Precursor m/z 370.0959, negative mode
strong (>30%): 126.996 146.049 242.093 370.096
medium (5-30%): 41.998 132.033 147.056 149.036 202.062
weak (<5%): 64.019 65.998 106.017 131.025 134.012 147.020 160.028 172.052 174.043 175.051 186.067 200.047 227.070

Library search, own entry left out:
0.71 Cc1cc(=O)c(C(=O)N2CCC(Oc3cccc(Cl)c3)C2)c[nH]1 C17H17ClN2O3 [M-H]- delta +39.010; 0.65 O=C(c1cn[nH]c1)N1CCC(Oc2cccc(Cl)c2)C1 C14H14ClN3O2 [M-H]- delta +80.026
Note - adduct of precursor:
[M-H]-
Formula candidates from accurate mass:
C13H19F2NO9 (+1.0 ppm), C19H18ClN3O3 (-1.3 ppm), C14H18ClF4N3O2 (+2.2 ppm), C18H15F2N5S (+4.2 ppm); 56 CHNOPSFCl formulas within 5 ppm
Which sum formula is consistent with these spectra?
C19H18ClN3O3
State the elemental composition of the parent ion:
C19H17ClN3O3-
Fragment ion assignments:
242.093 C13H12N3O2-, 126.996 C6H4ClO-, 41.998 CNO-
What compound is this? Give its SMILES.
Cn1c(=O)[nH]c2cc(C(=O)N3CCC(Oc4ccccc4Cl)C3)ccc21
Best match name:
5-[3-(2-chlorophenoxy)pyrrolidine-1-carbonyl]-1-methyl-2,3-dihydro-1H-1,3-benzodiazol-2-one
Instrument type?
Orbitrap ID-X, MSn scans merged into one pseudo-MS2
CE:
stepped or merged NCE 20/40/45/60
